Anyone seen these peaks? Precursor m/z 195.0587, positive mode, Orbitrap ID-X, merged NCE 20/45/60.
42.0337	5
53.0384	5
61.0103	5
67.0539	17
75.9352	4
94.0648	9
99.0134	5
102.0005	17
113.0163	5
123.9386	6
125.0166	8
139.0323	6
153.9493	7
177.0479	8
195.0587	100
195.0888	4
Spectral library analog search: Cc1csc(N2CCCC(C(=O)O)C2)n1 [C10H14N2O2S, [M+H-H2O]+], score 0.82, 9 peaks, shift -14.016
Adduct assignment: [M+H-H2O]+
Which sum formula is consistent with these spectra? C9H12N2O2S
MS2 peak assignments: 177.0479 C9H9N2S+; 94.0648 C6H8N+; 67.0539 C5H7+
Please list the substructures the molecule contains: carboxylic acid, piperidine, thiazole
Chemical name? 1-(thiazol-2-yl)piperidine-3-carboxylic acid
Structure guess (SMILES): O=C(O)C1CCCN(c2nccs2)C1
